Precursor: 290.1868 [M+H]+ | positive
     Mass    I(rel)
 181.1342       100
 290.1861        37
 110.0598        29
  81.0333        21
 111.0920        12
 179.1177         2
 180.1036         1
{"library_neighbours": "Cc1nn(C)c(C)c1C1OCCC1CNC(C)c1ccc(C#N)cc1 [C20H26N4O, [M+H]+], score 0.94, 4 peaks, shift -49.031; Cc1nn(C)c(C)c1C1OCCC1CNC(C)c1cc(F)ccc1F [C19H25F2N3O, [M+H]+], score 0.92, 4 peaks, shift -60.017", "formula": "C16H23N3O2", "smiles": "Cc1nn(C)c(C)c1C1OCCC1CNCc1ccco1", "instrument": "Bruker timsTOF Pro 2", "collision_energy": "20 eV", "ccs": "164.0"}
